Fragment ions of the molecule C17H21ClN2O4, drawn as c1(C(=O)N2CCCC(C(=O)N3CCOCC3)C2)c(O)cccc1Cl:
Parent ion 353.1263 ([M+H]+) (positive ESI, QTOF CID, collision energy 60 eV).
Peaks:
170.1169 ... 8 / 154.9898 ... 77 / 112.0758 ... 38
99.0006 ... 40 / 88.0760 ... 31 / 84.0812 ... 100
